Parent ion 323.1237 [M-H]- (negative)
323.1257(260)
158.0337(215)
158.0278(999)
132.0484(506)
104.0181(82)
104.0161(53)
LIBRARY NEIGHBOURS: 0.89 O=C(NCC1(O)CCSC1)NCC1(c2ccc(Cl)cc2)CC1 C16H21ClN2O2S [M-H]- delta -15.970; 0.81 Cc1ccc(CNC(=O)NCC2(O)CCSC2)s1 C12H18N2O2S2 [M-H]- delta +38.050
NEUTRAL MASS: 324.1308
CANDIDATE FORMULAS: C16H21FN2O2S (+0.6 ppm), C16H18F6 (-0.9 ppm), C11H17ClN10 (-5.1 ppm), C10H21ClF4N4O (-9.3 ppm); 51 CHNOPSFCl formulas within 10 ppm
FORMULA: C16H21FN2O2S
PRECURSOR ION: C16H20FN2O2S-
FRAGMENTS: 158.0278 C6H8NO2S-; 132.0484 C5H10NOS-; 104.0181 C3H6NOS-
RDBE: 7
SMILES: O=C(NCC1(O)CCSC1)NCC1(c2ccccc2F)CC1
INSTRUMENT: Bruker timsTOF Pro 2
COLLISION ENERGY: 20 eV
CCS: 176.7
